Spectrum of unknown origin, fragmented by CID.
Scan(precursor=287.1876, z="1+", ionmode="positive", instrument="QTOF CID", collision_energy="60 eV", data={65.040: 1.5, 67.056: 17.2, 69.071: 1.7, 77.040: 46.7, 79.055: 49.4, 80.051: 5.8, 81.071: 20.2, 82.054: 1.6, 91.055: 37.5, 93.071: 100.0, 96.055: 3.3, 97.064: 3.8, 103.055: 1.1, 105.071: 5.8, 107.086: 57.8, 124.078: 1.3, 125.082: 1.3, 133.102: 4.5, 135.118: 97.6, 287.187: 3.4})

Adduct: [M+H]+
Fragments: 135.118 C10H15+; 133.102 C10H13+; 107.086 C8H11+; 105.071 C8H9+; 93.071 C7H9+; 81.071 C6H9+; 80.051 C5H6N+; 79.055 C6H7+
Formula: C16H22N4O
Groups: amide
Smiles: O=C(C1C2CC3CC(C2)CC1C3)N1CCn2nncc2C1
